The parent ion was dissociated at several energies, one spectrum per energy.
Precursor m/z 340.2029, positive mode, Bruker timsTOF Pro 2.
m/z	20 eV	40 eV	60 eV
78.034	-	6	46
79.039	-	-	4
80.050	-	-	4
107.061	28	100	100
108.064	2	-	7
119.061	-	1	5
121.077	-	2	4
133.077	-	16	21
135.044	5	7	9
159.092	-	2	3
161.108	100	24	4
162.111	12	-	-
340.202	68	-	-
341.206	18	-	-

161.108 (C10H13N2+) rules the low-energy spectrum, and 107.061 (C6H7N2+) rules the high-energy one.
Adduct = [M+H]+
Formula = C20H25N3O2
Smiles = Cc1ccc(OCC(=O)N(C)C2CCN(c3ccccn3)CC2)cc1
Name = N-methyl-2-(4-methylphenoxy)-N-[1-(pyridin-2-yl)piperidin-4-yl]acetamide
